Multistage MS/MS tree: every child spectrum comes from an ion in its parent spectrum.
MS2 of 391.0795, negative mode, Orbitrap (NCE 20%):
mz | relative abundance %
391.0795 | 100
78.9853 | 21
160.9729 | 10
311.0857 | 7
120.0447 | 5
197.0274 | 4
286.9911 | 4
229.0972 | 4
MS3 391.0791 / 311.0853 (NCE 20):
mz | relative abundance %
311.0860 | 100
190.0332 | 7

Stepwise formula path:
C18H19N2O4S2-, minus CH4O2S gives C17H15N2O2S-
Give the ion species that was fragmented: [M-H]-. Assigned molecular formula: C18H20N2O4S2. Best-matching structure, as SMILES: CS(=O)(=O)c1csc(C(=O)N2CCC(NC(=O)c3ccccc3)CC2)c1.
